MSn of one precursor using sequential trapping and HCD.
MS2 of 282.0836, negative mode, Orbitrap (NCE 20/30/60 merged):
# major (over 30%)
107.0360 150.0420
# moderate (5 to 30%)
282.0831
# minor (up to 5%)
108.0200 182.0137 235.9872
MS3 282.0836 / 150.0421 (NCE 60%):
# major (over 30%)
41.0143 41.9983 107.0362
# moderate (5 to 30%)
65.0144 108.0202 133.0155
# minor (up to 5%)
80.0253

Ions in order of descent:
C10H12N5O5-, minus C5H8O4 gives C5H4N5O-
{"adduct": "[M-H]-", "formula": "C10H13N5O5", "np_class": "Carbohydrates; Nucleosides; Purine nucleos(t)ides", "name": "isoguanosine", "smiles": "Nc1[nH]c(=O)nc2c1ncn2C1OC(CO)C(O)C1O", "main_family": "Euphorbiaceae"}
